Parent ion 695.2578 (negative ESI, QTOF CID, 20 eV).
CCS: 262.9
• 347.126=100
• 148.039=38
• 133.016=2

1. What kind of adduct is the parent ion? [2M-H]-
2. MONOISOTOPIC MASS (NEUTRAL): 348.1321
3. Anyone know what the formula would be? C17H20N2O6
4. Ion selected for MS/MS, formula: C34H39N4O12-
5. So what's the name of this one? 2-[2-(4-cyano-2-methoxyphenoxy)-N-(oxan-4-yl)acetamido]acetic acid
6. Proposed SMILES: COc1cc(C#N)ccc1OCC(=O)N(CC(=O)O)C1CCOCC1
